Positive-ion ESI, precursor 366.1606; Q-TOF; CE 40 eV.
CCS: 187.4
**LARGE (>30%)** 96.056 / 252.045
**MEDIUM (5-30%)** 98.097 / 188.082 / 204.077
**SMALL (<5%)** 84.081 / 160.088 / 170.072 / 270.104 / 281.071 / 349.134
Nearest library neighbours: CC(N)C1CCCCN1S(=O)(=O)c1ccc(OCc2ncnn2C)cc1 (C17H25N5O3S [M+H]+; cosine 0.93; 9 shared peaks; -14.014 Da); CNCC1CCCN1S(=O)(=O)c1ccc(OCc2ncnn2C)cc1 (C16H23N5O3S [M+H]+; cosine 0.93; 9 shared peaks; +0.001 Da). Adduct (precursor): [M+H]+. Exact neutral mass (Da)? 365.1522. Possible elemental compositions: C11H26F3N5OS2 (+0.6 ppm), C24H19N3O (+1.4 ppm), C16H23N5O3S (+3.2 ppm); 70 CHNOPSFCl formulas within 10 ppm. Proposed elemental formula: C16H23N5O3S. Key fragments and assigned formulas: 252.045 C10H10N3O3S+, 188.082 C10H10N3O+, 96.056 C4H6N3+. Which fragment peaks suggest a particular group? 84.081 = tetrahydropyridinium (piperidine type). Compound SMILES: c1(OCc2ncnn2C)ccc(S(=O)(=O)N2CCCCC2CN)cc1.
